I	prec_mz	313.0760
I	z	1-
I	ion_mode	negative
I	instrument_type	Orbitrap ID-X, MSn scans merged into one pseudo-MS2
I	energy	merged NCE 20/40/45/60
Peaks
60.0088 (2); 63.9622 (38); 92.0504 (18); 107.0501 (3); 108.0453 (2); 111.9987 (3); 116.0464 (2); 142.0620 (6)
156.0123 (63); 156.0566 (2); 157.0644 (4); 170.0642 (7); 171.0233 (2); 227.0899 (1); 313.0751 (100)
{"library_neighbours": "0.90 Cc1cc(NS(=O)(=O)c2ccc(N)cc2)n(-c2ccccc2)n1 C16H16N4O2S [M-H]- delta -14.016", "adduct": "[M-H]-", "formula": "C15H14N4O2S", "fragments": "157.0644 C9H7N3-, 156.0123 C6H6NO2S-, 92.0504 C6H6N-, 63.9622 O2S-", "smiles": "Nc1ccc(S(=O)(=O)Nc2ccnn2-c2ccccc2)cc1", "name": "sulfaphenazole"}
